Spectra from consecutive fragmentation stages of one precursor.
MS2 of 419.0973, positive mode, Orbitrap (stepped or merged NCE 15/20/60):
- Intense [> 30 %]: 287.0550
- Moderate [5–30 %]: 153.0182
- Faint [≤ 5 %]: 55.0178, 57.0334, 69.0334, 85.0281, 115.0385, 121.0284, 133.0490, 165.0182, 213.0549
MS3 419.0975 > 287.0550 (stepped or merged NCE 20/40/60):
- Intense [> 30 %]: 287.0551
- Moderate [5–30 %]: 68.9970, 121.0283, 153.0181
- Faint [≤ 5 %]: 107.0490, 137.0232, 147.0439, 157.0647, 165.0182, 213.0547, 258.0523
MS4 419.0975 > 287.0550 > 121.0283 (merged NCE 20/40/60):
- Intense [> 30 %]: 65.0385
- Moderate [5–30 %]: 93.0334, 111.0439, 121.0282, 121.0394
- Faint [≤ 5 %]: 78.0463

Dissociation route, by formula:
C20H19O10+ -(C5H8O4)-> C15H11O6+
What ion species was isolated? [M+H]+
From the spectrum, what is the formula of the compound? C20H18O10
Natural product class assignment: Shikimates and Phenylpropanoids > Flavonoids
What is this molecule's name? Juglanin
Q: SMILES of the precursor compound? O=c1c(OC2OC(CO)C(O)C2O)c(-c2ccc(O)cc2)oc2cc(O)cc(O)c12
Where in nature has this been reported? Rosa gallica, Polygonum aviculare, Phlebodium decumanum, Rosa rugosa and others
